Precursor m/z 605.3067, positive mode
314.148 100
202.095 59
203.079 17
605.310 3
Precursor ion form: [2M+Na]+. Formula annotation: C15H21N3O3. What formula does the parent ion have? C30H42N6NaO6+. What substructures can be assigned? carboxylic acid; amide; pyrazole. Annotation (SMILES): CC(NC(=O)c1ccn(C2CCCC2)n1)(C(=O)O)C1CC1. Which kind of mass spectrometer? Bruker timsTOF Pro 2. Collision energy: 20/40/60 eV combined. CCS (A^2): 250.6.
